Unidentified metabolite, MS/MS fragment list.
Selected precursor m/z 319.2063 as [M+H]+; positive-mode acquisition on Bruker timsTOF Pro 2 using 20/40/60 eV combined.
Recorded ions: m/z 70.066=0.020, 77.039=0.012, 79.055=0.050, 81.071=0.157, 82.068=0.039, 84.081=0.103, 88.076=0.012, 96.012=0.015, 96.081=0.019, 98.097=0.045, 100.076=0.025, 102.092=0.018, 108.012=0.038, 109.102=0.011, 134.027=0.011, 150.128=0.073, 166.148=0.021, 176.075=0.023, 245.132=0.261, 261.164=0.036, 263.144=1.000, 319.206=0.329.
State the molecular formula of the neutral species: C15H30N2O3S. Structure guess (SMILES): CC1(C)CC(NCC2CCCC2NS(C)(=O)=O)C(C)(C)O1.
